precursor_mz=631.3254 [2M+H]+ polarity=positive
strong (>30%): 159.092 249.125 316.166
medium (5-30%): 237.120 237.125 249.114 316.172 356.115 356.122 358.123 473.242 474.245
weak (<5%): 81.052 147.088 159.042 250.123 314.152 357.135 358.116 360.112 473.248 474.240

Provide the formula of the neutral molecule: C17H21N3O3
Assign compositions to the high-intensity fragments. 316.166 C17H22N3O3+; 249.125 C13H17N2O3+; 237.125 C12H17N2O3+; 159.092 C10H11N2+
Anyone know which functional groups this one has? lactam; methoxy; secondary amine; benzene ring
Q: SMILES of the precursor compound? COc1cc(OC)cc(N2CCC(NCc3ccc[nH]3)C2=O)c1
Instrument: Bruker timsTOF Pro 2
Energy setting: 20 eV
CCS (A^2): 245.9
